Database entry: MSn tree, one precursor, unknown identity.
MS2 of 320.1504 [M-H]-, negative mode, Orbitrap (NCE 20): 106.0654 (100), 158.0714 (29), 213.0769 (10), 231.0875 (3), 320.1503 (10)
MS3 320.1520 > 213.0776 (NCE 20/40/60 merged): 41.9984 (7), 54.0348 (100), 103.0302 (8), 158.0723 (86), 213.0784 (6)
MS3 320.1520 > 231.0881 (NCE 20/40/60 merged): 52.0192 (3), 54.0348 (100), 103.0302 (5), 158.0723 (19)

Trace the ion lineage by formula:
C18H18N5O- -(C7H9N)-> C11H9N4O-
- Proposed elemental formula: C18H19N5O
- Resolved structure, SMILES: c1(-c2ccncc2)cc(CNC(=O)Nc2ccccc2C)n(C)n1
